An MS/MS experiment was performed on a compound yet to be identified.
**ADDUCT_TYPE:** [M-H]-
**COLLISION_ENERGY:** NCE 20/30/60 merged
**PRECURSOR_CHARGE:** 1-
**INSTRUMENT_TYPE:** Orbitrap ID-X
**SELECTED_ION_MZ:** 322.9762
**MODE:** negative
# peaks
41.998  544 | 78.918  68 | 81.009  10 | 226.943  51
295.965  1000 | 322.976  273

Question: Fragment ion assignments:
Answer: 295.965 C8H6BrF3N3O-, 226.943 C5H3BrF3N2-, 78.918 Br-, 41.998 CNO-
Question: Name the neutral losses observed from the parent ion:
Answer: CHN (hydrogen cyanide) to 295.965
Question: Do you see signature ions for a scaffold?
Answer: 78.918 = bromide, 41.998 = cyanate
Question: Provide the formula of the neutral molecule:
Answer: C9H8BrF3N4O
Question: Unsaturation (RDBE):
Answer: 6
Question: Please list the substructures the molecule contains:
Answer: amide, nitrile, pyrazole, trifluoromethyl, aryl bromide
Question: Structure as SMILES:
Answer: C(F)(F)(F)c1nn(CC(=O)NCC#N)c(C)c1Br
